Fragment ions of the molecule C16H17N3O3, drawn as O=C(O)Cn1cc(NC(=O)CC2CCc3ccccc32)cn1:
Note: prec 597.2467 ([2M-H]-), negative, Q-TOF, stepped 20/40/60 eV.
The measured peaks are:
157.0637 2
174.0917 8
227.1174 8
254.1303 52
298.1197 100
Collision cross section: 239.7
